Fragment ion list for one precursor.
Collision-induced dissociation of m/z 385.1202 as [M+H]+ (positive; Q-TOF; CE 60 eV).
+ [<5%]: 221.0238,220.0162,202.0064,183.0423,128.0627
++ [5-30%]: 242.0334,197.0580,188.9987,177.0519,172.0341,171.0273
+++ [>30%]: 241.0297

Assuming [M+H]+, subtracting the adduct gives 385.1202 - 1.0073 = 384.1129 Da for the neutral.
Taking C18H19F3N2O2S from the 160 candidates at 10 ppm (+2.6 ppm error, RDBE 9).
Main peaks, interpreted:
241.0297 C12H8F3S+, loss of C6H12N2O2
172.0341 C11H8S+, loss of C7H12F3N2O2
Fragment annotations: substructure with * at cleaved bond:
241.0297 *Cc1ccc(-c2ccc(C(F)(F)F)cc2)s1
172.0341 *Cc1ccc(-c2ccc(*)cc2)s1
Formula C18H19F3N2O2S - structure CNC(=O)C1CN(Cc2ccc(-c3ccc(C(F)(F)F)cc3)s2)CCO1.
